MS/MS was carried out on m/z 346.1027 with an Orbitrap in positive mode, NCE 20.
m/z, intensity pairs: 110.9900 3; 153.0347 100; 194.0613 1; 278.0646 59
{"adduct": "[M+H]+", "neutral_mass": "345.0947", "precursor_ion": "C17H17FN3O2S+", "formula": "C17H16FN3O2S", "groups": "amide, methoxy, benzene ring, thiophene, pyrazole, aryl fluoride", "smiles": "COc1ccc(C(=O)NCC(c2cccs2)n2cccn2)cc1F"}
